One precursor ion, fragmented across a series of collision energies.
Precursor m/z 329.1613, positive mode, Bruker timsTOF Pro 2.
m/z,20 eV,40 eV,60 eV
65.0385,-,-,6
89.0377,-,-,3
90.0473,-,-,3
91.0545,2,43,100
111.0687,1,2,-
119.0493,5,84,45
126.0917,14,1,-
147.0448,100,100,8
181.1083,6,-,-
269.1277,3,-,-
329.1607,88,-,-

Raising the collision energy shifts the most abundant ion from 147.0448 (C9H7O2+) to 91.0545 (C7H7+).
1. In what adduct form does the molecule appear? [M+H]+
2. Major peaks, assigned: 147.0448 C9H7O2+; 119.0493 C8H7O+; 91.0545 C7H7+
3. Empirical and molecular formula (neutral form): C17H20N4O3
4. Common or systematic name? 4-[(3S,4S)-1-(1,3-dihydro-2-benzofuran-5-carbonyl)-4-methoxypyrrolidin-3-yl]-1-methyl-1H-1,2,3-triazole
5. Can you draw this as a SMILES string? COC1CN(C(=O)c2ccc3c(c2)COC3)CC1c1cn(C)nn1
